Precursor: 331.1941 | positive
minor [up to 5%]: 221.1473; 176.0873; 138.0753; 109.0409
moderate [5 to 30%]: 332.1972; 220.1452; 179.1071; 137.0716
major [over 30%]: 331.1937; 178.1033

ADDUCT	[M+H]+
FORMULA	C18H23FN4O
FRAGMENTS	220.1452 C12H18N3O+, 178.1033 C11H13FN+, 137.0716 C7H9N2O+
SMILES	CCn1nc(C)cc1C(=O)NC1CCCN(c2cccc(F)c2)C1
INSTRUMENT	Bruker timsTOF Pro 2
COLLISION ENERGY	20 eV
CCS	190.3
